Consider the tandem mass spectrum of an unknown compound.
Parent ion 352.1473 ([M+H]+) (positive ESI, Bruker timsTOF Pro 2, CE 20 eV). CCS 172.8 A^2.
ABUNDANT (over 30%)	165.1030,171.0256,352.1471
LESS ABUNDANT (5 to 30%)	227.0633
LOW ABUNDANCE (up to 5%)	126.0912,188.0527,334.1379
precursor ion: C17H20F2N3O3+
formula: C17H19F2N3O3
rdbe: 9
groups: amide, methoxy, benzene ring, aryl fluoride
smiles: COc1c(F)ccc(F)c1C(=O)NC1CCC(Cc2nnc(C)o2)C1
name: 3,6-difluoro-2-methoxy-N-[(1S,3R)-3-[(5-methyl-1,3,4-oxadiazol-2-yl)methyl]cyclopentyl]benzamide
